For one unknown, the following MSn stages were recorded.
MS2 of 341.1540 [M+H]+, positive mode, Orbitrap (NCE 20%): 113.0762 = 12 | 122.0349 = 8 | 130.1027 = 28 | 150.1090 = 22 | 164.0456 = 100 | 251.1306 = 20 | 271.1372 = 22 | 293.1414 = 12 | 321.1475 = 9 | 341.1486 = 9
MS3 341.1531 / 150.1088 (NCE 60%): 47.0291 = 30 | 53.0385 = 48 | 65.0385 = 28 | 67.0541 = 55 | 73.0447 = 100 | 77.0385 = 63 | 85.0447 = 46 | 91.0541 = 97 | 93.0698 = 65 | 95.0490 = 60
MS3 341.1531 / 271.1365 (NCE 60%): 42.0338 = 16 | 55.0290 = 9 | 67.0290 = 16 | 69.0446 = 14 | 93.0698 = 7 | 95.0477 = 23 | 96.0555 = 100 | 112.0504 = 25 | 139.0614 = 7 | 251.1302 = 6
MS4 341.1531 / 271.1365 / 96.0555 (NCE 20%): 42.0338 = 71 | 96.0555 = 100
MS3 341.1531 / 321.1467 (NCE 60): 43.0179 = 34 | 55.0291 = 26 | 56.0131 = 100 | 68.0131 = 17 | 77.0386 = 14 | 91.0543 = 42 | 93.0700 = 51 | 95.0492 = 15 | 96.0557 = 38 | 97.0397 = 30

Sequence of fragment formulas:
C14H19F2N6O2+, minus C7H5N5O2 gives C7H14F2N+
C14H19F2N6O2+, minus FH gives C14H18FN6O2+
- Provide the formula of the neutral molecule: C14H18F2N6O2
- What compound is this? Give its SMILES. Cc1nc(Cn2cc(C(=O)NCC3CCC(F)(F)CC3)nn2)no1
